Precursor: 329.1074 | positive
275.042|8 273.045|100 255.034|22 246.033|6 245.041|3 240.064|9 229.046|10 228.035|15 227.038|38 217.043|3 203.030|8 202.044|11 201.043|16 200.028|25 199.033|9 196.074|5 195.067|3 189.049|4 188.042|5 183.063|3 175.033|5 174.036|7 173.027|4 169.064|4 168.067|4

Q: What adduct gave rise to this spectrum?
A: [M+H]+
Q: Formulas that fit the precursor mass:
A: C16H16N4O2S (+2.2 ppm), C12H19ClF6O (-8.3 ppm), C9H17FN4O8 (-8.9 ppm), C13H12N8O3 (-9.5 ppm), C14H15F3N4S (+9.7 ppm); 73 CHNOPSFCl formulas within 10 ppm
Q: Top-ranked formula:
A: C16H16N4O2S
Q: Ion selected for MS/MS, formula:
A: C16H17N4O2S+
Q: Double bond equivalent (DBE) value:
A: 11
Q: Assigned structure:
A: c1cnc(C=Cc2cc(C(=O)O)c3cnn(C(C)CC)c3n2)s1
Q: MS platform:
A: Bruker timsTOF Pro 2
Q: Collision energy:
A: 40 eV
Q: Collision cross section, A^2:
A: 187.0
